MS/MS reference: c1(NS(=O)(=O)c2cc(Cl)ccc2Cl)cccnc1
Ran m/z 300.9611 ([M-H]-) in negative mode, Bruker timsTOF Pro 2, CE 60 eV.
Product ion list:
91.031 57 C5H3N2-
93.047 100 C5H5N2-
165.045 27
201.021 2
Collision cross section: 157.4
